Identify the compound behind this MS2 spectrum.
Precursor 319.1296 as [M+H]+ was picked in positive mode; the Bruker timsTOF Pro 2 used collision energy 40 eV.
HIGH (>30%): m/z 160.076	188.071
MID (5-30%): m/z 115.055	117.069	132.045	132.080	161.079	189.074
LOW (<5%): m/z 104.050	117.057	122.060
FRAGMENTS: 188.071 C11H10NO2+; 160.076 C10H10NO+; 132.080 C9H10N+; 132.045 C8H6NO+; 117.069 C9H9+
FORMULA: C16H18N2O5
GROUPS: carboxylic acid, amide, lactam, benzene ring
SMILES: O=C(NC1CCOC1C(=O)O)c1cccc(N2CCCC2=O)c1
